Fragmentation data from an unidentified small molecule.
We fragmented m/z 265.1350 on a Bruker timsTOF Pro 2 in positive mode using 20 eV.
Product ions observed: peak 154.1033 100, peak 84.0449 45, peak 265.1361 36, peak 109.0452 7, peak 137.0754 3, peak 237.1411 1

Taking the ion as [M+H]+, the neutral mass is 265.1350 - 1.0073 = 264.1277 Da.
Of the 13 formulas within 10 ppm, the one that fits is C14H17FN2O2 (+1.2 ppm, RDBE 7).
What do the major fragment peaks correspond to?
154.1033 C9H13FN+, loss of C5H5NO2
109.0452 C7H6F+, loss of C7H12N2O2; fluorobenzyl
84.0449 C4H6NO+, loss of C10H12FNO
Pieces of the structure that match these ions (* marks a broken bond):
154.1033 *NCCCc1cccc(F)c1
109.0452 *Cc1cccc(F)c1
84.0449 *C1CCC(=O)N1
So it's O=C1CCC(C(=O)NCCCc2cccc(F)c2)N1, which fits C14H17FN2O2.
Positional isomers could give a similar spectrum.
